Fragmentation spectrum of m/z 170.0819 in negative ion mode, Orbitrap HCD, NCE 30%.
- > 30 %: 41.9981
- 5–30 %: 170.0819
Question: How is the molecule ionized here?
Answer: [M-H]-
Question: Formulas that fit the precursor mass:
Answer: C8H13NO3 (-2.1 ppm)
Question: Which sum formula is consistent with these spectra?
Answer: C8H13NO3
Question: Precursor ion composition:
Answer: C8H12NO3-
Question: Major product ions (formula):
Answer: 41.9981 CNO-
Question: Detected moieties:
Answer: carboxylic acid; lactam
Question: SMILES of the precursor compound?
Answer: CC(C)C1(C(=O)O)CNC(=O)C1
Question: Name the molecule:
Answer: 5-oxo-3-(propan-2-yl)pyrrolidine-3-carboxylic acid
